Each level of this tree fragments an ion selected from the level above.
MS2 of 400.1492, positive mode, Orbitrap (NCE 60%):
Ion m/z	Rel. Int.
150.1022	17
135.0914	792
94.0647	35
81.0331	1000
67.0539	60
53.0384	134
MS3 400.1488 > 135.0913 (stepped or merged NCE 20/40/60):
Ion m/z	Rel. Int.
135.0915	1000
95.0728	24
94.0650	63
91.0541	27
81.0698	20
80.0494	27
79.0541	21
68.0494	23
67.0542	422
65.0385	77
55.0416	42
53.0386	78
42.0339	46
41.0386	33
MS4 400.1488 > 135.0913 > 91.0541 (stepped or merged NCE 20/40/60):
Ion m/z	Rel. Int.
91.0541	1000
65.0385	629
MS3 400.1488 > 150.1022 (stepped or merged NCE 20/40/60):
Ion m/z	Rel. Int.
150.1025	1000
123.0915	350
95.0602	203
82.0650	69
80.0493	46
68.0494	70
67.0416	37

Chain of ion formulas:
C21H23FN3O2S+ -(C13H12FNO2S)-> C8H11N2+ -(CH4N2)-> C7H7+
C21H23FN3O2S+ -(C13H11FO2S)-> C8H12N3+
{"adduct": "[M+H]+", "formula": "C21H22FN3O2S", "smiles": "Cn1nc(CN(Cc2ccco2)C(=O)CSc2ccc(F)cc2)c2c1CCC2"}
